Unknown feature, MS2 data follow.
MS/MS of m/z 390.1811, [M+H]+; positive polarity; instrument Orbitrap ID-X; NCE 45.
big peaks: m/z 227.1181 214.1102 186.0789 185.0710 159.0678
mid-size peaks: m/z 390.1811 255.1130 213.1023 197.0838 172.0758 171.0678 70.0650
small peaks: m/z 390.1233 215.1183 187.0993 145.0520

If [M+H]+ is correct, the neutral compound is 390.1811 - 1.0073 = 389.1738 Da.
44 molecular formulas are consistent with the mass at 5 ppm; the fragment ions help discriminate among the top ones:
C23H23N3O3 -0.3 ppm, 100%
C18H24ClN7O +1.9 ppm, 100%
C17H24N7O2P +2.3 ppm, 100%
Rather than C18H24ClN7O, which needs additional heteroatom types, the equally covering C23H23N3O3 is selected (-0.3 ppm, RDBE 14).
Interpreting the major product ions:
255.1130 C15H15N2O2+, loss of C8H9NO
227.1181 C14H15N2O+, loss of C9H9NO2
214.1102 C13H14N2O+, loss of C10H10NO2
186.0789 C11H10N2O+, loss of C12H14NO2
185.0710 C11H9N2O+, loss of C12H15NO2
171.0678 C11H9NO+, loss of C12H15N2O2
159.0678 C10H9NO+, loss of C13H15N2O2
Structural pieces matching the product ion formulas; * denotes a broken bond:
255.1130 *C(=O)COc1cccc2ccc(N3CCCC3)nc12
227.1181 *COc1cccc2ccc(N3CCCC3)nc12
214.1102 *Oc1cccc2ccc(N3CCCC3)nc12
159.0678 *COc1cccc2ccc(*)nc12
The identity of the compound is CC(=O)c1ccc(NC(=O)COc2cccc3ccc(N4CCCC4)nc23)cc1, formula C23H23N3O3.
